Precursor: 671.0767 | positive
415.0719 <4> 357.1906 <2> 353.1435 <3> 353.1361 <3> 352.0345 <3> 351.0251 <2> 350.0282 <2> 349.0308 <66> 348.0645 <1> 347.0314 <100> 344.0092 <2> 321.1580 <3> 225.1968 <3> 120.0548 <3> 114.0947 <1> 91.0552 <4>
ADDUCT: [2M+Na]+
NEUTRAL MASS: 324.0432
FORMULA: C15H14Cl2N2O2
PRECURSOR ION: C30H28Cl4N4NaO4+
FRAGMENTS: 91.0552 C7H7+
SMILES: CN(C(=O)c1cc[nH]c1)C1c2cc(Cl)cc(Cl)c2CC1O
INSTRUMENT: Bruker timsTOF Pro 2
COLLISION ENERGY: 20/40/60 eV combined
CCS: 251.3
